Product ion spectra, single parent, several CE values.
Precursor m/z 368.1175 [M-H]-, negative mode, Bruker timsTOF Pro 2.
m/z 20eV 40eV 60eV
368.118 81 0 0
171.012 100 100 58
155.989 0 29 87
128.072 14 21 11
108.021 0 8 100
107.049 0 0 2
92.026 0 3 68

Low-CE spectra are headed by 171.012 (C7H7O3S-); high-CE spectra are headed by 108.021 (C6H4O2-).
fragments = 171.012 C7H7O3S-; 155.989 C6H4O3S-; 128.072 C6H10NO2-; 108.021 C6H4O2-; 92.026 C6H4O-
formula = C17H23NO6S
smiles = CS(=O)(=O)c1ccc(OCCCC(=O)N2CCCC(C(=O)O)C2)cc1
